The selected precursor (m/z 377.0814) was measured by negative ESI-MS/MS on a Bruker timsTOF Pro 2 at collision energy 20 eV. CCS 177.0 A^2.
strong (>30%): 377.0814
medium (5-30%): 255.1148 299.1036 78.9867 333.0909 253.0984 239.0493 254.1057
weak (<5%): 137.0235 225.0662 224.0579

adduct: [M-H]-
formula: C17H18N2O6S
smiles: Cc1oc(CNC(=O)c2ccc3c(c2)CCN3S(C)(=O)=O)cc1C(=O)O
